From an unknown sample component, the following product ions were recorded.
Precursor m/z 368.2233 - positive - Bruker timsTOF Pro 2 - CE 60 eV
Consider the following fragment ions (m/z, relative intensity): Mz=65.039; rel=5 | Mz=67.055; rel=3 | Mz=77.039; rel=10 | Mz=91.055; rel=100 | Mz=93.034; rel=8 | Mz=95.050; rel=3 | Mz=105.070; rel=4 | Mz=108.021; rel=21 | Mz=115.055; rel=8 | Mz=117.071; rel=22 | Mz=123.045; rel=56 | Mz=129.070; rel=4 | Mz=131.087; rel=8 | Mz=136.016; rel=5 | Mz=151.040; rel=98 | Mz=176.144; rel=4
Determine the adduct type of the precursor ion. [M+H]+
Which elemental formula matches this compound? C23H29NO3
Elucidated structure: COc1cc(C(=O)N2CCC(Cc3ccccc3)CC2)ccc1OC(C)C
